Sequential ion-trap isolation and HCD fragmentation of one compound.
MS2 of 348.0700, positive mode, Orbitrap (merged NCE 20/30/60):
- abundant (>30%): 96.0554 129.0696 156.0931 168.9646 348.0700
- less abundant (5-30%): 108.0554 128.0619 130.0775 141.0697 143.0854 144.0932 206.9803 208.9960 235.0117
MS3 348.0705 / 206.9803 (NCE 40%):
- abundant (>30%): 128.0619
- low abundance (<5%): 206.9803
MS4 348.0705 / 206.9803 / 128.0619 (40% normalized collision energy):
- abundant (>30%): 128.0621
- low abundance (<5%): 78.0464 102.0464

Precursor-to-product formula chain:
C16H19BrN3O+, minus C6H11N3O gives C10H8Br+
- So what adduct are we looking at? [M+H]+
- Formula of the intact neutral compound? C16H18BrN3O
- Annotated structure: Brc1cccc(C2(CNc3ncccn3)CCOCC2)c1
